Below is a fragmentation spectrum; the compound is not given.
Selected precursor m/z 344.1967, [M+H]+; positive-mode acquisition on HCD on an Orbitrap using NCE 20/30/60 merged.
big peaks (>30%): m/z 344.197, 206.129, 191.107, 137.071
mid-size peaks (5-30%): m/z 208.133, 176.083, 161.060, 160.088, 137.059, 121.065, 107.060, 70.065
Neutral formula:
C19H25N3O3
Anyone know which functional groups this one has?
methoxy, tertiary amine, benzene ring, pyrrolidine, pyrazole
Predicted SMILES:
COc1ccc(C2CCCN2Cc2n[nH]c3c2COCC3)c(OC)c1
